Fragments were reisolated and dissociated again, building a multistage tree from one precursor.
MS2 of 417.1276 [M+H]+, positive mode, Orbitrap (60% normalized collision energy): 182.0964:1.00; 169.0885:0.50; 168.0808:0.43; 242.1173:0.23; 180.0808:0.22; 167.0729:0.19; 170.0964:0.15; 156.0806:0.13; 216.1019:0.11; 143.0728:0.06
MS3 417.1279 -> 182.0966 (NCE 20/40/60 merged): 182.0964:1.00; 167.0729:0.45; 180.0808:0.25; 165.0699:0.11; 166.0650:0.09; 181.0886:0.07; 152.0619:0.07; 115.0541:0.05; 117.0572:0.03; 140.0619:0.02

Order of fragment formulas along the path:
C21H22FN2O4S+ -(C8H10FNO4S)-> C13H12N+
FORMULA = C21H21FN2O4S
SMILES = O=C(O)CCn1c2c(c3ccccc31)CC(NS(=O)(=O)c1ccc(F)cc1)CC2
NAME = Ramatroban
